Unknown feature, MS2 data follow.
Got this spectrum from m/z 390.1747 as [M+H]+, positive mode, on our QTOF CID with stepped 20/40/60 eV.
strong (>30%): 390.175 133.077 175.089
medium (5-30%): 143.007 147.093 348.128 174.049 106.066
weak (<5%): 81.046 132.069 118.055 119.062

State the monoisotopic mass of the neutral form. 389.1670
Label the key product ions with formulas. 348.128 C18H20ClFN3O+; 174.049 C8H10ClFN+; 143.007 C7H5ClF+
Formula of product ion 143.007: C7H5ClF+
Top-ranked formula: C21H25ClFN3O
Which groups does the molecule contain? amide; benzene ring; pyrazole; aryl fluoride; aryl chloride
What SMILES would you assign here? CC(C)n1nccc1C12CCC(C1)C2C(=O)N(C)Cc1ccc(F)cc1Cl
